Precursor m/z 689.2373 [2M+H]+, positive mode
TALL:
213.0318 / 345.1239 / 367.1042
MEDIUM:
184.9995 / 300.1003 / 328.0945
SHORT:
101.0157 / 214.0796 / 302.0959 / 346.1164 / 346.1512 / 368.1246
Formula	C15H21ClN2O5
Fragments	328.0945 C15H19ClNO5+, 300.1003 C14H19ClNO4+, 213.0318 C10H10ClO3+
Smiles	CCOc1c(Cl)cc(C(=O)NC(C)(COC)C(N)=O)cc1OC
Instrument	Bruker timsTOF Pro 2
Collision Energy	20/40/60 eV combined
Ccs	254.1
